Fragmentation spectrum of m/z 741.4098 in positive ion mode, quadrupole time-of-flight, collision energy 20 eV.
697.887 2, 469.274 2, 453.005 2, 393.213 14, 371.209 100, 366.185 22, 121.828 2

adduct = [2M+H]+
formula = C20H26N4O3
precursor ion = C40H53N8O6+
fragments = 371.209 C20H27N4O3+
